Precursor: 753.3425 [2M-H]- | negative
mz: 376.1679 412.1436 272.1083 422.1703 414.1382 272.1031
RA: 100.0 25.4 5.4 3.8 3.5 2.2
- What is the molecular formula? C22H23N3O3
- Predicted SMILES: O=C1CCc2cc(NC(=O)C3CC(=O)N(CCc4ccccc4)C3)ccc2N1
- Instrument: Bruker timsTOF Pro 2
- Collision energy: 20/40/60 eV combined
